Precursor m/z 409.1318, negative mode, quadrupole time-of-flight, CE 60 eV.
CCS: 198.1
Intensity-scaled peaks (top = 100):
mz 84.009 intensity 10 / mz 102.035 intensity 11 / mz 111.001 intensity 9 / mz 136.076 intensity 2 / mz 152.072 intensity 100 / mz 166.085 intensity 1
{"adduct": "[M-H]-", "fragments": "152.072 C8H10NO2-, 111.001 C6H4Cl-, 102.035 C7H4N-, 84.009 C3H2NO2-", "formula": "C23H23ClN2O3", "rdbe": "13", "smiles": "O=C(CN1C(=O)CC2(CCCC2)C1=O)NC(c1ccccc1)c1ccc(Cl)cc1", "name": "N-[(4-chlorophenyl)(phenyl)methyl]-2-{1,3-dioxo-2-azaspiro[4.4]nonan-2-yl}acetamide"}
